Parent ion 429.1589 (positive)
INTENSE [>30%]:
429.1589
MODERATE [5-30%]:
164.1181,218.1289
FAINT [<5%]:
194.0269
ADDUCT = [M+H]+
FORMULA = C21H24N4O4S
PRECURSOR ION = C21H25N4O4S+
FRAGMENTS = 218.1289 C12H16N3O+; 194.0269 C9H8NO2S+; 164.1181 C9H14N3+
NAME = 1-METHYL-5-{3-OXO-3-[4-(PYRIDIN-2-YL)PIPERAZIN-1-YL]PROPANESULFONYL}-2,3-DIHYDRO-1H-INDOL-2-ONE
SMILES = c1cc2c(cc1S(=O)(=O)CCC(=O)N1CCN(c3ccccn3)CC1)CC(=O)N2C
INSTRUMENT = Orbitrap ID-X
COLLISION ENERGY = 20% (normalized)
